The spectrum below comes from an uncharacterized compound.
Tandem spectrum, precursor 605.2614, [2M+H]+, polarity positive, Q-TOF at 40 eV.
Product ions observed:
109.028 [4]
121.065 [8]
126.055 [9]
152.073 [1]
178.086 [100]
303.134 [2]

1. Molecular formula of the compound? C16H18N2O4
2. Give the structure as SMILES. Cc1ccc(C(=O)NC(C)c2ccc(OCC(N)=O)cc2)o1
